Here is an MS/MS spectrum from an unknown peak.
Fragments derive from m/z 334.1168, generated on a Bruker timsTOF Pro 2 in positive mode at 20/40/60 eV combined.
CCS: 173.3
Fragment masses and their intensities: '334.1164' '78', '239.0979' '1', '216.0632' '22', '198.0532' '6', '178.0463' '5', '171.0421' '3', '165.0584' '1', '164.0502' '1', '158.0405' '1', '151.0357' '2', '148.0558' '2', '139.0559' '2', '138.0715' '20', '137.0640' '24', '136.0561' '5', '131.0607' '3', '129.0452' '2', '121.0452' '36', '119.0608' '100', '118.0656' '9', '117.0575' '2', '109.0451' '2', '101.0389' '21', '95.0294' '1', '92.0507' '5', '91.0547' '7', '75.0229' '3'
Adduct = [M+H]+
Formula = C17H14F3N3O
Smiles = O=C(NC(Cn1cnc2ccccc21)c1ccc(F)cc1)C(F)F
